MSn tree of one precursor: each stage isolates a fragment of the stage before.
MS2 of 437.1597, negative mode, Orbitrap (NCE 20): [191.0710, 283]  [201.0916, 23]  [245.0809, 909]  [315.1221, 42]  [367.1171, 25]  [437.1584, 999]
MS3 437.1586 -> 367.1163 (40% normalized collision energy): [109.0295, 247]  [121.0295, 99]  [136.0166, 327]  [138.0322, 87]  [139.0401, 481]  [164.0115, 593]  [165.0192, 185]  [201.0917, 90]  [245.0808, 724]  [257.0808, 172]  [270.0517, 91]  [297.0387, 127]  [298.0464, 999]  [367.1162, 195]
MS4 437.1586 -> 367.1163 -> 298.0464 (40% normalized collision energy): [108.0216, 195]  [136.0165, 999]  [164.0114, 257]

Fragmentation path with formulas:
C25H25O7- -(C4H6O)-> C21H19O6- -(C5H9)-> C16H10O6-
ADDUCT: [M-H]-
FORMULA: C25H26O7
CLASS: Phenylpropanoids and polyketides > Flavonoids > Flavones
SMILES: C=C(C)C(O)Cc1c(O)cc(O)c2c(=O)c(CC=C(C)C)c(-c3ccc(O)cc3O)oc12
